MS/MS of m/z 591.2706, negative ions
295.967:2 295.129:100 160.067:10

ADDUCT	[2M-H]-
FORMULA	C15H16N6O
INSTRUMENT	Bruker timsTOF Pro 2
COLLISION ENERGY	40 eV
CCS	234.8
